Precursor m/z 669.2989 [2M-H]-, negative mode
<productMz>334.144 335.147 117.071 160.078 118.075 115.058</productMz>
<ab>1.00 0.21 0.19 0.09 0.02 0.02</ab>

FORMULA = C21H21NO3
FRAGMENTS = 334.144 C21H20NO3-, 160.078 C10H10NO-, 117.071 C9H9-
SMILES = O=C(O)C1CN(C(=O)c2cccc3c2CCC3)CC1c1ccccc1
INSTRUMENT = Bruker timsTOF Pro 2
COLLISION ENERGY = 20/40/60 eV combined
CCS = 258.2
